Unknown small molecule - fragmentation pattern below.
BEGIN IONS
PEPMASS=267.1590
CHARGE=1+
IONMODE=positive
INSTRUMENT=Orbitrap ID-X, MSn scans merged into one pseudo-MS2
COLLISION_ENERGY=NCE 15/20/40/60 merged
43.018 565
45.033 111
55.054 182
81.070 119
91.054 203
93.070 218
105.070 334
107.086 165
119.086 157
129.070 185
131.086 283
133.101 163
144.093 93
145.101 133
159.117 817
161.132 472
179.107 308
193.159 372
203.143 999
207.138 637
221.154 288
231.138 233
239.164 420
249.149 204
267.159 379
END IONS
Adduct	[M+H]+
Neutral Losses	CO (carbon monoxide) to 239.164
Formula	C15H22O4
Class	Organoheterocyclic compounds > Dioxolopyrans
Np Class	Terpenoids / Sesquiterpenoids / Arteminisin
Smiles	CC1CCC2C(C)C(=O)OC3OC4(C)CCC1C32O4
Name	Deoxyartemisinin
Main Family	Asteraceae
